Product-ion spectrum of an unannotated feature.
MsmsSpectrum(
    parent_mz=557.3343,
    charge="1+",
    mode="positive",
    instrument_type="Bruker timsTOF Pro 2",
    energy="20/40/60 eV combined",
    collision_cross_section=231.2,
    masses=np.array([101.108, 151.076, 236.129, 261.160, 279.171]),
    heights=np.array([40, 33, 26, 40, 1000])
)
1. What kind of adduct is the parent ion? [2M+H]+
2. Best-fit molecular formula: C15H22N2O3
3. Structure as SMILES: COc1cc(C)ccc1OCC(=O)N1CCCNCC1
4. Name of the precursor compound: 1-(1,4-diazepan-1-yl)-2-(2-methoxy-4-methylphenoxy)ethan-1-one
